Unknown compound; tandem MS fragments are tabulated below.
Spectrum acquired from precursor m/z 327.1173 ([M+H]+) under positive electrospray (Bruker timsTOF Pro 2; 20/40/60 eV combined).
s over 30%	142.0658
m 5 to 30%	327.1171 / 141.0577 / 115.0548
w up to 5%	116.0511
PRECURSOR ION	C18H19N2O2S+
FORMULA	C18H18N2O2S
GROUPS	sulfonamide; benzene ring; pyridine
SMILES	Cc1ccc(S(=O)(=O)NCc2cccc3cccnc23)c(C)c1
